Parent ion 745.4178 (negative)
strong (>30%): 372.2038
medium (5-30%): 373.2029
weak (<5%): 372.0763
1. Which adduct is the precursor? [2M-H]-
2. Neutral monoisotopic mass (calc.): 373.2114
3. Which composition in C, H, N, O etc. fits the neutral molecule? C19H27N5O3
4. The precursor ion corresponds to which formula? C38H53N10O6-
5. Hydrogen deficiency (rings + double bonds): 9
6. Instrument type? Bruker timsTOF Pro 2
7. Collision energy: 20 eV
